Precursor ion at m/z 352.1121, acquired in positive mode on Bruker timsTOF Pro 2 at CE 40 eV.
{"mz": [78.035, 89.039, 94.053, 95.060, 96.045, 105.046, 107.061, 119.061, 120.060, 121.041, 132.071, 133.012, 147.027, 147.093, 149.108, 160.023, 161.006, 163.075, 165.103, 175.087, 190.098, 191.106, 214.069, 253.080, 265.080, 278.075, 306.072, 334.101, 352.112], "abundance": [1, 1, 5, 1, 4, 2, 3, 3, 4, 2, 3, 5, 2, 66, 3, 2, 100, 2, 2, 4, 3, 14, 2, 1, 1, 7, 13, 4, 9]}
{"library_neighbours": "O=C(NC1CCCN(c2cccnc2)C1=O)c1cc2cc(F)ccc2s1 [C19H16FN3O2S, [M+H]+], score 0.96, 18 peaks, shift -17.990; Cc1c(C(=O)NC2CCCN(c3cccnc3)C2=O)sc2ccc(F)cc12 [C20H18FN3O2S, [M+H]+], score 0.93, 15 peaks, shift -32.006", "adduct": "[M+H]+", "formula": "C19H17N3O2S", "fragments": "306.072 C17H12N3OS+, 161.006 C9H5OS+, 147.093 C9H11N2+", "groups": "amide, lactam, benzene ring, pyridine, thiophene", "smiles": "c1(C(=O)NC2CCCN(c3cccnc3)C2=O)cc2ccccc2s1", "name": "N-[2-oxo-1-(pyridin-3-yl)piperidin-3-yl]-1-benzothiophene-2-carboxamide"}
